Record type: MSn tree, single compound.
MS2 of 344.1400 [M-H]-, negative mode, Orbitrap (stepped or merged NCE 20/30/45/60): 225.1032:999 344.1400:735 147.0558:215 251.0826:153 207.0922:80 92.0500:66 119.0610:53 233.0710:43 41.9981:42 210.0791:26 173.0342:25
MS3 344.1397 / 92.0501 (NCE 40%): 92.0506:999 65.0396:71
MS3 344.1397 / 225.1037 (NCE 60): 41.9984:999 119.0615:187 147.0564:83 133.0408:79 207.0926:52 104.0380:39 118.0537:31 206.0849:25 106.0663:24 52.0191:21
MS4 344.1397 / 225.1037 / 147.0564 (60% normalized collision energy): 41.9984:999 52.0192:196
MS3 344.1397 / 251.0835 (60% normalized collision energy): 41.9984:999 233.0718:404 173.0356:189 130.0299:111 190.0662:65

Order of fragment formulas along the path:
C21H18N3O2-, minus C15H12N2O2 gives C6H6N-
C21H18N3O2-, minus C7H5NO gives C14H13N2O-, minus C6H6 gives C8H7N2O-
C21H18N3O2-, minus C6H7N gives C15H11N2O2-
State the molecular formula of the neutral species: C21H19N3O2. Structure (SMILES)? Cc1cc(NC(=O)Nc2ccccc2)ccc1NC(=O)c1ccccc1.
